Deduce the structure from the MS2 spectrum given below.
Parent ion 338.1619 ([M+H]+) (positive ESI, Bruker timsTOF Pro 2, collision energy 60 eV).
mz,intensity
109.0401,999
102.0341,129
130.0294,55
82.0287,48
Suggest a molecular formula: C18H19N5O2
Enter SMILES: C1CN(C(=O)c2ccc(C#N)cc2)CCC1NC(=O)c1cnn(C)c1
